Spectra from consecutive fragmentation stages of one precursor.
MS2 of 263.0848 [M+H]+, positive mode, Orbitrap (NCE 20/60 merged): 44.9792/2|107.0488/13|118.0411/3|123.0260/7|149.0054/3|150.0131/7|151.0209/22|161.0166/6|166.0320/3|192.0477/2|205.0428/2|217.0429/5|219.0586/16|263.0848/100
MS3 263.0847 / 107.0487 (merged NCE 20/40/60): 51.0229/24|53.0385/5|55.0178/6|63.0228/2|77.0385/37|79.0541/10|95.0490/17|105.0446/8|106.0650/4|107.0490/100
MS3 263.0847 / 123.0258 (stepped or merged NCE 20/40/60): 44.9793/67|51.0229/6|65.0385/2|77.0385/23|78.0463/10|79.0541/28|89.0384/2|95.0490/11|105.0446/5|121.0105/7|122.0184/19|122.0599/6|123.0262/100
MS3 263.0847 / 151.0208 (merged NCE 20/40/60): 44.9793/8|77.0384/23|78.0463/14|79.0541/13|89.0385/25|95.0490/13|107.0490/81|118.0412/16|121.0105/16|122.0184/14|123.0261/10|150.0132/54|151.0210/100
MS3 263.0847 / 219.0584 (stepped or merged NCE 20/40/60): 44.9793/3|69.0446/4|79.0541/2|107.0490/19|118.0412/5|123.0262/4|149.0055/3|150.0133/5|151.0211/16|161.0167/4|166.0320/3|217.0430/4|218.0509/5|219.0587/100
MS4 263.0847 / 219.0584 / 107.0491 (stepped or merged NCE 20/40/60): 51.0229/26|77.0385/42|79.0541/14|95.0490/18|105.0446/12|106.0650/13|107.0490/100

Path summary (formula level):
C13H15N2O2S+, minus C2H4O gives C11H11N2OS+
{"formula": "C13H14N2O2S", "smiles": "C1COCCN1c1nc(-c2ccc(O)cc2)cs1"}
